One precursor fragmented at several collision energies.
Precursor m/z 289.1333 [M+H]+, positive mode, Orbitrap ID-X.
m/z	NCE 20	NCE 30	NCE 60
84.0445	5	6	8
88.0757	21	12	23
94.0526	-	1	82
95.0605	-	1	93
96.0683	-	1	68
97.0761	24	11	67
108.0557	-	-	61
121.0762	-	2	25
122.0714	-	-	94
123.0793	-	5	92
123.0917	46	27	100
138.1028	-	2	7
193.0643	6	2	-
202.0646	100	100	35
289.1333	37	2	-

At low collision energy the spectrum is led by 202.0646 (C7H12N3O2S+); at high energy, 123.0917 (C7H11N2+) takes over.
Formula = C11H20N4O3S
Smiles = Cc1nn(C)cc1C(C)NS(=O)(=O)N1CCOCC1
